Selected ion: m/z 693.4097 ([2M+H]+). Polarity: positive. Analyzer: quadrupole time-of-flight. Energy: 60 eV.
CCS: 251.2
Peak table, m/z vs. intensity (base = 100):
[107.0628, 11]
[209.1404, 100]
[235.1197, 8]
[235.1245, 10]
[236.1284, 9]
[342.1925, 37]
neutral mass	346.2005
formula	C18H26N4O3
groups	amide, alcohol, urea, pyridine, piperidine
smiles	c1(NC(=O)C2CCCN(C(=O)NC3CCCC3)C2)cnccc1CO
